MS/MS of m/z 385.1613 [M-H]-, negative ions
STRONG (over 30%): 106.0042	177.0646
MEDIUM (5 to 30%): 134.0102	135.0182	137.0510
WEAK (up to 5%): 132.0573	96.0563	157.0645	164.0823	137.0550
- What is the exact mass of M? 386.1678
- Formula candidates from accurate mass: C16H21F3N6O2 (+2.0 ppm), C24H22F4 (+7.3 ppm), C23H27ClO3 (+9.6 ppm); 98 CHNOPSFCl formulas within 10 ppm
- Predicted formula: C16H21F3N6O2
- Which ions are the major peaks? 177.0646 C7H8F3N2-; 137.0510 C7H6FN2-; 135.0182 C4H2F3N2-
- SMILES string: COCc1nc2n(n1)CC(NC(=O)c1cnn(C(C)C)c1C(F)(F)F)CC2
- Instrument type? Bruker timsTOF Pro 2
- Energy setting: 60 eV
- Collision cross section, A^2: 197.6
